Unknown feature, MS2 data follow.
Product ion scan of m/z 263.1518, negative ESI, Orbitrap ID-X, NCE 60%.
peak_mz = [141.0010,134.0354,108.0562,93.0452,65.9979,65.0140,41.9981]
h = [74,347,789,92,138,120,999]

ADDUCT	[M-H]-
FORMULA	C13H20N4O2
SMILES	COC1(C)CCCN(C(=O)Nc2ccnnc2C)C1
